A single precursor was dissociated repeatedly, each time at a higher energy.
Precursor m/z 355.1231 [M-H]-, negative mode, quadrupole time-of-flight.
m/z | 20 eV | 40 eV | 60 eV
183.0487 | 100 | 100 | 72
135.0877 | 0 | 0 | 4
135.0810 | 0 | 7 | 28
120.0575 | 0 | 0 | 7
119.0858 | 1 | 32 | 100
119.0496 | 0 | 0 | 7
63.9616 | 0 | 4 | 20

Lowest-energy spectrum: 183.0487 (C9H11O2S-) on top. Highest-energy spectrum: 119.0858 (C9H11-) on top.
formula	C18H20N4O2S
smiles	CC(C)c1cccc(S(=O)(=O)Nc2cn(Cc3ccccc3)nn2)c1
